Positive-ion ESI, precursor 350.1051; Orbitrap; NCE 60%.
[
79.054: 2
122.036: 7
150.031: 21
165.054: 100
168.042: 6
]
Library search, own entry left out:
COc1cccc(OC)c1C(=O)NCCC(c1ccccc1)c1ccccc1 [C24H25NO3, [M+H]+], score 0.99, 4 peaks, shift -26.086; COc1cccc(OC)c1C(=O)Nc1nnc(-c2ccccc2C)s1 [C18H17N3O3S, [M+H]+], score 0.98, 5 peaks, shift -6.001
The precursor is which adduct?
[M+H]+
What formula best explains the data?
C17H19NO5S
Assign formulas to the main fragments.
165.054 C9H9O3+; 150.031 C8H6O3+; 122.036 C7H6O2+
Rings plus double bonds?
9
Contained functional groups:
ester; amide; methoxy; benzene ring; thiophene
Give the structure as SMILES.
CCOC(=O)c1sc(NC(=O)c2c(OC)cccc2OC)cc1C
